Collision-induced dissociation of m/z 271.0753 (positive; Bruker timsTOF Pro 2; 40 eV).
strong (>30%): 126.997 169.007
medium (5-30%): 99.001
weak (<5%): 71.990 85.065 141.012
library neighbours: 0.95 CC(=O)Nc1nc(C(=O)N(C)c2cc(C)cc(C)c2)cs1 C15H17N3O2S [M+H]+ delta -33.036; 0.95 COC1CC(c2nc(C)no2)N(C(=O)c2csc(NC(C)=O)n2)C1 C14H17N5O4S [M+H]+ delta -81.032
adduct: [M+H]+
neutral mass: 270.0674
formula: C11H14N2O4S
fragments: 169.007 C6H5N2O2S+, 141.012 C5H5N2OS+, 126.997 C4H3N2OS+, 99.001 C3H3N2S+
smiles: CC(=O)Nc1nc(C(=O)OCC2(C)COC2)cs1
